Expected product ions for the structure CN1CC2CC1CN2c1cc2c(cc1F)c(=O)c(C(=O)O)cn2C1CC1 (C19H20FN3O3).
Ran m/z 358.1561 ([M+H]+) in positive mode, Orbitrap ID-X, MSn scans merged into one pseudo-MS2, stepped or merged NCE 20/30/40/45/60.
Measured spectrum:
42.0338(65)
68.0493(106)
70.0649(173)
79.0540(64)
80.0492(70)
81.0571(116)
82.0648(239)
94.0649(297)
96.0806(601)
202.0660(112)
203.0613(78)
215.0613(108)
229.0769(89)
231.0925(107)
245.1081(190)
257.1080(176)
271.1238(96)
283.1238(469)
314.1660(461)
358.1557(1000)
